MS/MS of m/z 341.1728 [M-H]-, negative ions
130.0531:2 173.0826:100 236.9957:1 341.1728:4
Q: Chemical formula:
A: C17H22N6O2
Q: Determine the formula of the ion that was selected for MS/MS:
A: C17H21N6O2-
Q: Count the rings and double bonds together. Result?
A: 10
Q: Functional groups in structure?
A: lactam; urea; benzene ring
Q: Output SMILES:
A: Cc1nc(-c2cccc(NC(=O)NC(C)CN3CCCC3=O)c2)n[nH]1
Q: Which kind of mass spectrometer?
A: Orbitrap ID-X
Q: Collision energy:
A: NCE 20/30/60 merged
